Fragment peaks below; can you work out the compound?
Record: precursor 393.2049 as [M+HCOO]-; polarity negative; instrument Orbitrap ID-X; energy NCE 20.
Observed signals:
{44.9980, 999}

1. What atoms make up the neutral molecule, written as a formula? C20H24N6
2. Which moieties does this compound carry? nitrile; pyridine; pyrrolidine
3. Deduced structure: CC(C)(C)c1ccc(N2CC3CN(c4ccc(C#N)nc4)CC3C2)nn1
